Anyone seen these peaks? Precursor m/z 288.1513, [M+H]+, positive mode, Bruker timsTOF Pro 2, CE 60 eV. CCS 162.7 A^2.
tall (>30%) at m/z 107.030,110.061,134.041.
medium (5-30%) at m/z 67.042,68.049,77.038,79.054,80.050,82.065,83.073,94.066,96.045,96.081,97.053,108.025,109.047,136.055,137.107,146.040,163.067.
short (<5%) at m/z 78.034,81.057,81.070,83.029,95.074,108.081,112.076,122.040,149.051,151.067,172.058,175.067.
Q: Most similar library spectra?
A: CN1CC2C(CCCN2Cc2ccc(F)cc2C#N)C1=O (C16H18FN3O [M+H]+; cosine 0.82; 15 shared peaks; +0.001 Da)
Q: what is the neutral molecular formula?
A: C16H18FN3O
Q: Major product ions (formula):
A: 163.067 C9H8FN2+; 134.041 C8H5FN+; 110.061 C6H8NO+; 107.030 C7H4F+; 97.053 C5H7NO+; 96.045 C5H6NO+; 82.065 C5H8N+; 68.049 C4H6N+
Q: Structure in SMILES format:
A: C1CCN(Cc2cc(F)ccc2C#N)C2CN(C)C(=O)C12
